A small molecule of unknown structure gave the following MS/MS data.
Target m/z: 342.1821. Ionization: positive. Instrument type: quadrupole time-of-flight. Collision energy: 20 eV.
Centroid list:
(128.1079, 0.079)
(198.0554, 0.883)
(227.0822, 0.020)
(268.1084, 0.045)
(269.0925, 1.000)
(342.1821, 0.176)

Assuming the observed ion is [M+H]+, M is 342.1821 - 1.0073 = 341.1748 Da.
Considering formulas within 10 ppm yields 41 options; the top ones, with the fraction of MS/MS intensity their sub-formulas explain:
C12H23N9OS +0.6 ppm, 100%
C19H23N3O3 +2.6 ppm, 100%
C9H21F2N9O3 +3.8 ppm, 100%
C11H27N5O5S +4.5 ppm, 100%
Tie-break: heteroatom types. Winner C19H23N3O3 (+2.6 ppm, RDBE 10); runner-up C12H23N9OS needs more element kinds.
Fragment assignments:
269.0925 C15H13N2O3+, loss of C4H11N
268.1084 C15H14N3O2+, loss of C4H10O
198.0554 C12H8NO2+, loss of C7H16N2O
128.1079 C7H14NO+, loss of C12H10N2O2
In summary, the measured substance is CCC(C)NC(=O)CCNC(=O)c1ccc(Oc2cccnc2)cc1, of composition C19H23N3O3.
